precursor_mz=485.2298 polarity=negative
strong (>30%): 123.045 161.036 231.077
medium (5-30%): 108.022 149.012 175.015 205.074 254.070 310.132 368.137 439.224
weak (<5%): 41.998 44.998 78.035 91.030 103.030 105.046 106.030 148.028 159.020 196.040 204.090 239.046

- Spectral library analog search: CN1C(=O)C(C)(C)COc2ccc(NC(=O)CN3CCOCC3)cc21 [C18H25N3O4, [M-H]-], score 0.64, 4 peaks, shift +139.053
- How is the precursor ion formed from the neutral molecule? [M+HCOO]-
- Elemental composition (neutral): C25H32N2O5
- Elemental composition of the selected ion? C26H33N2O7-
- Exercise: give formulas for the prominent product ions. 439.224 C25H31N2O5-, 310.132 C18H18N2O3-, 231.077 C12H11N2O3-, 123.045 C7H7O2-, 108.022 C6H4O2-
- What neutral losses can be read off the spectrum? CH2O2 (formic acid from the adduct) to 439.224
- Informative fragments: 41.998 = cyanate
- Structure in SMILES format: COc1cccc(OCC(=O)Nc2ccc3c(c2)N(CCC(C)C)C(=O)C(C)(C)CO3)c1
- Which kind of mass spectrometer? Orbitrap ID-X, MSn scans merged into one pseudo-MS2
- Collision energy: stepped or merged NCE 15/20/40/60
